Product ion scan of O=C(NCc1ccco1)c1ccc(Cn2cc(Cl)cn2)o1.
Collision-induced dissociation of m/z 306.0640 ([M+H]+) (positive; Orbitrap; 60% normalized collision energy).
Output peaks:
81.033, 999; 53.038, 138; 147.044, 77; 91.054, 40; 109.039, 39; 173.001, 36; 96.044, 34; 187.028, 33; 169.017, 27; 105.069, 21
